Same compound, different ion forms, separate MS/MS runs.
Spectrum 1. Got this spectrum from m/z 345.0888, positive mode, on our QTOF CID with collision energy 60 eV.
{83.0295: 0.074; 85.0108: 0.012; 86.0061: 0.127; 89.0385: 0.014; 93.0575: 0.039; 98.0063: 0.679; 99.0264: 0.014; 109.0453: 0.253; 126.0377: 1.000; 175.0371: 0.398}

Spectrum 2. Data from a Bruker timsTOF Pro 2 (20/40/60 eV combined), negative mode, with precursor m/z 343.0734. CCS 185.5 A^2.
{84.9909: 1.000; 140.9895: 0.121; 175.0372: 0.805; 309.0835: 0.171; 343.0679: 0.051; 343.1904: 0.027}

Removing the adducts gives 344.0815 from 345.0888 as [M+H]+, 344.0807 from 343.0734 as [M-H]-.
FORMULA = C15H15F3N2O2S
FRAGMENTS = from the [M+H]+ precursor, 175.0371 C8H6F3O+; 126.0377 C6H8NS+; 98.0063 C4H4NS+; 86.0061 C3H4NS+
SMILES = CCC(NC(=O)Cc1cccc(OC(F)(F)F)c1)c1nccs1
